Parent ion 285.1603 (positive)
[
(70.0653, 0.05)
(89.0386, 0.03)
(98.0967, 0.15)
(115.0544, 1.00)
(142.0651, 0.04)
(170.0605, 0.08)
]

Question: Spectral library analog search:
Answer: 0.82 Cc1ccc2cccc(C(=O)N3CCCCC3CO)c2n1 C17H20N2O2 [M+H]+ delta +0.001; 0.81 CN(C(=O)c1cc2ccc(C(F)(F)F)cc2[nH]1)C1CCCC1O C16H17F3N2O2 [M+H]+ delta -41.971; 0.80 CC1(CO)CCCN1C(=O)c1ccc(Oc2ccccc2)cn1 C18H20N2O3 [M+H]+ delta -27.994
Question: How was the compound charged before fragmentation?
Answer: [M+H]+
Question: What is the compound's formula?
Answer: C17H20N2O2
Question: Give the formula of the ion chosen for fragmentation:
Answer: C17H21N2O2+
Question: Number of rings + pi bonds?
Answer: 9
Question: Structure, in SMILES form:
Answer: CC1(O)CCCN(C(=O)c2ccc(-c3ccccc3)[nH]2)C1
Question: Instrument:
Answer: Bruker timsTOF Pro 2
Question: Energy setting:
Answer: 60 eV
Question: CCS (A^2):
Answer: 167.6
